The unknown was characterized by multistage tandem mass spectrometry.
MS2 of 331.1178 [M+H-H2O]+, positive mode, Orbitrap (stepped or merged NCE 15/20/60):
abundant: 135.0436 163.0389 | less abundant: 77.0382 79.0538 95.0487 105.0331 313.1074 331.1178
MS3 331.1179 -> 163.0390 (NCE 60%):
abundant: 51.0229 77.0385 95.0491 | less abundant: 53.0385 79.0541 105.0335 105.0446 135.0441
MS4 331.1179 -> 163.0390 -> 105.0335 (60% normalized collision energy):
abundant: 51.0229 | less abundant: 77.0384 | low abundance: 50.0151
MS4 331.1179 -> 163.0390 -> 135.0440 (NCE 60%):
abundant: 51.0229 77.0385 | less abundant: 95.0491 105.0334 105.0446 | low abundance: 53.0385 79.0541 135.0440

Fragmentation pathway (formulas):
C18H19O6+ -(C9H12O3)-> C9H7O3+ -(C2H2O2)-> C7H5O+
C18H19O6+ -(C9H12O3)-> C9H7O3+ -(CO)-> C8H7O2+
formula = C18H20O7
smiles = COc1cc(C(O)c2cc3c(cc2CO)OCO3)cc(OC)c1OC
name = [6-(hydroxymethyl)-1,3-benzodioxol-5-yl](3,4,5-trimethoxyphenyl)methanol
